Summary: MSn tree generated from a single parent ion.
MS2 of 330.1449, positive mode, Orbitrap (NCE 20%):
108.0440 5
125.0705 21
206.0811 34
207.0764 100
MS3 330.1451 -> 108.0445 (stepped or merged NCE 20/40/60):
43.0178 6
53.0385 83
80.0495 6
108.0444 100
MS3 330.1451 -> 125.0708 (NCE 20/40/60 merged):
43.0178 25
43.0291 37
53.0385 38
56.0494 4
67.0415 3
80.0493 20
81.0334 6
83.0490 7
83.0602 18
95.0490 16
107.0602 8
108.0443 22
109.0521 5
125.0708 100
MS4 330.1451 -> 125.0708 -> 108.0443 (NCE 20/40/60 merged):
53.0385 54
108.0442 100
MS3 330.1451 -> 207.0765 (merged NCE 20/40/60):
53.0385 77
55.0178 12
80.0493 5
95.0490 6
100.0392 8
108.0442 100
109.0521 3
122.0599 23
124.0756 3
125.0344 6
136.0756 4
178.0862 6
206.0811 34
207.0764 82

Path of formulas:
C17H20N3O4+ -(C11H14N2O3)-> C6H6NO+
C17H20N3O4+ -(C11H11NO3)-> C6H9N2O+ -(H3N)-> C6H6NO+
C17H20N3O4+ -(C7H9NO)-> C10H11N2O3+
What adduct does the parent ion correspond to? [M+H]+
Give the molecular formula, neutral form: C17H19N3O4
Translate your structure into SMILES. COc1ccc(NC(=O)CCC(=O)NN=Cc2ccc(C)o2)cc1
